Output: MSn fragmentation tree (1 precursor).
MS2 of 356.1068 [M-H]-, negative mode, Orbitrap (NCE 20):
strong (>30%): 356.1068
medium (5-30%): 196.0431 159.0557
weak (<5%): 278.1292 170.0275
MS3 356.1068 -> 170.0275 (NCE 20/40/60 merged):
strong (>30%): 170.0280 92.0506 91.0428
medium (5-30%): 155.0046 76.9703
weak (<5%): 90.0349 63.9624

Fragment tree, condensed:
C18H18N3O3S- -(C11H10N2O)-> C7H8NO2S-
- Empirical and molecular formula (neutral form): C18H19N3O3S
- Structure, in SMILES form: CC(NC(=O)c1cccc(CC#N)c1)c1ccccc1NS(C)(=O)=O
